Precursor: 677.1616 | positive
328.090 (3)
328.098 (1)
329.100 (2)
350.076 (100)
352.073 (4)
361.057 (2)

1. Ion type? [2M+Na]+
2. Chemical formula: C11H16F3N3O3S
3. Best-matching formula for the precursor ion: C22H32F6N6NaO6S2+
4. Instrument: Bruker timsTOF Pro 2
5. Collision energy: stepped 20/40/60 eV
6. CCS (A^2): 241.2
